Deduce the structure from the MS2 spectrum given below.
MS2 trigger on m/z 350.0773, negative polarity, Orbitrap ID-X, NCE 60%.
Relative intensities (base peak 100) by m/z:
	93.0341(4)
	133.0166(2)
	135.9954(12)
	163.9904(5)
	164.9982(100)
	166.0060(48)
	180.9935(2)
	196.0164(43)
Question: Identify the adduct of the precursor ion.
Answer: [M-H]-
Question: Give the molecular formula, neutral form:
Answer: C15H17ClF3NO3
Question: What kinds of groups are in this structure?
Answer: amide; methoxy; benzene ring; trifluoromethyl; aryl chloride
Question: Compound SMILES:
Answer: COCc1cc(Cl)ccc1NC(=O)C1(C(F)(F)F)CCOCC1
